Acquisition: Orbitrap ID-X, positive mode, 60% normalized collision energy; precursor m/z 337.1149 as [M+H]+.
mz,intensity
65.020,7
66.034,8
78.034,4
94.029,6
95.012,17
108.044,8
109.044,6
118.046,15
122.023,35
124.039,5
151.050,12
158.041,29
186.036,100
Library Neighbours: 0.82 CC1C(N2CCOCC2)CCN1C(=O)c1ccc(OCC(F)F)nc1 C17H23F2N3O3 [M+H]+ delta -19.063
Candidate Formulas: C9H19F3N4O4S (-0.9 ppm), C10H23F2N2O4PS (-2.4 ppm), C17H15F3N2O2 (-2.8 ppm); 43 CHNOPSFCl formulas within 5 ppm
Formula: C17H15F3N2O2
Smiles: O=C(c1ccc(OCC(F)F)nc1)N1CCC1c1cccc(F)c1
Name: 2-(2,2-difluoroethoxy)-5-[2-(3-fluorophenyl)azetidine-1-carbonyl]pyridine
